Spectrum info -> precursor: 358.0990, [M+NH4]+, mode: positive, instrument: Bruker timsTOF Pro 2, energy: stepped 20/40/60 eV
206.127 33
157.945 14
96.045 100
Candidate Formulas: C15H17ClN2O3S (+1.0 ppm), C13H19ClF2N2S2 (+1.6 ppm), C11H16O12 (+2.9 ppm), C11H15F3N4OS2 (+3.6 ppm), C18H13FN2O2S (-8.8 ppm); 116 CHNOPSFCl formulas within 10 ppm
Formula: C15H17ClN2O3S
Rdbe: 8
Groups: sulfonamide, benzene ring, pyrrolidine, aryl chloride
Smiles: Cc1conc1CS(=O)(=O)N1CCCC1c1ccc(Cl)cc1
